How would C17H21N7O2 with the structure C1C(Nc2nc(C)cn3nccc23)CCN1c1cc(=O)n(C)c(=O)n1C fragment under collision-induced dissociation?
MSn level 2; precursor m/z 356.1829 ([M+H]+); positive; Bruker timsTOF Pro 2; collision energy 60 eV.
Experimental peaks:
strong (>30%): 173.083 146.072
medium (5-30%): 119.061
weak (<5%): 244.120 94.066 172.084 82.030 201.115 106.054 199.098 149.082 160.088
CCS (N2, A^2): 184.4
